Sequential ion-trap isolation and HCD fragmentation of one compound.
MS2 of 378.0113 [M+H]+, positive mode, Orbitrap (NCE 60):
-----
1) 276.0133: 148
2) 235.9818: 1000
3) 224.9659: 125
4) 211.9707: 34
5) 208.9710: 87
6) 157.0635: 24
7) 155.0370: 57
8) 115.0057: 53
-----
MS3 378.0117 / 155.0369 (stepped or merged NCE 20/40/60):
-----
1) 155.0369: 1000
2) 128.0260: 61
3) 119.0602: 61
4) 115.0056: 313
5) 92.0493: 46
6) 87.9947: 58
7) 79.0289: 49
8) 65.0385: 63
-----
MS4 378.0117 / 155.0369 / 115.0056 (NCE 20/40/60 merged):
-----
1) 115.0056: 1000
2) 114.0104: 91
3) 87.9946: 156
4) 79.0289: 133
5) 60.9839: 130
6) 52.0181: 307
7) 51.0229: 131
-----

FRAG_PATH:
C15H14BrClN5+, minus C8H6BrN3 gives C7H8ClN2+, minus C3H4 gives C4H4ClN2+
Which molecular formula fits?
C15H13BrClN5
Suggested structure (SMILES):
Clc1cnn(CC2CN(c3ncc4cc(Br)ccc4n3)C2)c1
